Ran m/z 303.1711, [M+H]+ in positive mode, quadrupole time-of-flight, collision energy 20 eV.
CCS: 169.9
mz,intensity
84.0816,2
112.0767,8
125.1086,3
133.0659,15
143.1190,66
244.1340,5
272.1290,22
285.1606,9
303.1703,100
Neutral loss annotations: CH5N (methylamine) to 272.1290. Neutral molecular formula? C17H22N2O3. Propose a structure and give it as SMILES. CNC(=O)C1CCCN(C(=O)Cc2ccc3c(c2)CCO3)C1.
